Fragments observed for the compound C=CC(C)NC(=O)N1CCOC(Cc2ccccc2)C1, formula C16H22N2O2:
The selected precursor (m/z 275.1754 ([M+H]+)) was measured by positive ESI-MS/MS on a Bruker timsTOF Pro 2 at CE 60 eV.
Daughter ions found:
65.0382:5 (C5H5+)
91.0542:100 (C7H7+)
115.0543:16 (C9H7+)
117.0698:6 (C9H9+)
CCS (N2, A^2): 163.8
